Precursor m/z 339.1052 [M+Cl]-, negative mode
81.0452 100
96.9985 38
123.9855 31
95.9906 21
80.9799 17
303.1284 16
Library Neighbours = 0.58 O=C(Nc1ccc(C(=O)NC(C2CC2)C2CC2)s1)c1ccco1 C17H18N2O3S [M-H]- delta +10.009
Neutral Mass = 304.1358
Formula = C15H20N4OS
Precursor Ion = C15H20ClN4OS-
Fragments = 303.1284 C15H19N4OS-, 96.9985 C4H3NS-, 81.0452 C4H5N2-, 80.9799 C4HS-
Neutral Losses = ClH (hydrogen chloride) to 303.1284
Smiles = Cc1nccn1CC1CCN(C(=O)Nc2cccs2)CC1
Instrument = Orbitrap ID-X
Collision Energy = NCE 60%
